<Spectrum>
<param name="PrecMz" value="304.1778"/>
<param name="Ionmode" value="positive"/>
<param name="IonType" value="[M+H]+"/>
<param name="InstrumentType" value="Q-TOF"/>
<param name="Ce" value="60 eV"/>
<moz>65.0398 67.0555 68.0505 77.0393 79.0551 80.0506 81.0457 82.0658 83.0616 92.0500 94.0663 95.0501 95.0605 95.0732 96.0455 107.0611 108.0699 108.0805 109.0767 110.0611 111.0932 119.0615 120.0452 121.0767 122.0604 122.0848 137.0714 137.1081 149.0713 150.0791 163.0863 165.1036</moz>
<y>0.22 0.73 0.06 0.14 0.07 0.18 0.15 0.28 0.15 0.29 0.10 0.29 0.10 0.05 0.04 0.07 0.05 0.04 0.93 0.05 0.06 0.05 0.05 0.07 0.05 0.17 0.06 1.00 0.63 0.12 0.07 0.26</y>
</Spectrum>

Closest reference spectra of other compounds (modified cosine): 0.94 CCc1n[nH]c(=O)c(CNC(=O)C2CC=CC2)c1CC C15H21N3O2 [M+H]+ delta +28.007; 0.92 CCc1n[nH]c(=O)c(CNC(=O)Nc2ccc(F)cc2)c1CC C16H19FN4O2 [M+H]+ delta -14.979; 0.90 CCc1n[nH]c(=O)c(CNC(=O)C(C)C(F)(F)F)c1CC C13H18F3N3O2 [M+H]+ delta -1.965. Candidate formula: C15H21N5O2. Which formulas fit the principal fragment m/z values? 137.1081 C8H13N2+, 109.0767 C6H9N2+, 67.0555 C5H7+. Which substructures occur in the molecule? amide. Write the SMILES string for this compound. CCc1n[nH]c(=O)c(CNC(=O)C2CCC3(C2)N=N3)c1CC. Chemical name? N-[(5,6-diethyl-3-oxo-2,3-dihydropyridazin-4-yl)methyl]-1,2-diazaspiro[2.4]hept-1-ene-5-carboxamide.
